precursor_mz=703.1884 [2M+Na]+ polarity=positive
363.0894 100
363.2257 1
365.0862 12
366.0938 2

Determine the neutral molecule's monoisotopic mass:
340.0990
Which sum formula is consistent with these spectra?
C16H18ClFN2O3
MS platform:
Bruker timsTOF Pro 2
Collision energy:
40 eV
Collision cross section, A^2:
264.1
